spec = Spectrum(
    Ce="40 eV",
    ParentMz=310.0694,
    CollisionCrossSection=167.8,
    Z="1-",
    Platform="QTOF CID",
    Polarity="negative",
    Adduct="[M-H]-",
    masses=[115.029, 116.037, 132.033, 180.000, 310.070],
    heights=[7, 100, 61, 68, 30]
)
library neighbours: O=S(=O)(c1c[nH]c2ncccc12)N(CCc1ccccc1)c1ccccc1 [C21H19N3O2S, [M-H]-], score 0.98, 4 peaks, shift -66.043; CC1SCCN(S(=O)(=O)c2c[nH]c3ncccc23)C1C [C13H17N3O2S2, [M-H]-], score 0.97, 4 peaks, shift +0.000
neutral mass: 311.0762
formula: C13H17N3O2S2
fragments: 180.000 C7H4N2O2S-, 116.037 C7H4N2-, 115.029 C7H3N2-
groups: sulfonamide; thioether; pyridine
smiles: CC1(C)CN(S(=O)(=O)c2c[nH]c3ncccc23)CCS1
